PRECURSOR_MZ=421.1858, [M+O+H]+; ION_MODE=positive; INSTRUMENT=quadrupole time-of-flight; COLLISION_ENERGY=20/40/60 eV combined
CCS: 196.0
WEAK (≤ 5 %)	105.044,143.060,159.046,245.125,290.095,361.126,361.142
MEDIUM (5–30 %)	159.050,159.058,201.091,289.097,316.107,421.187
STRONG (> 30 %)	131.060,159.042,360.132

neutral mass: 404.1824
precursor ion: C21H24F3N4O2+
formula: C21H23F3N4O
groups: amide; tertiary amine; benzene ring; pyridine; imidazole; trifluoromethyl
smiles: CN(C)CCN(Cc1ccc(C(F)(F)F)cc1)C(=O)Cc1cn2ccccc2n1
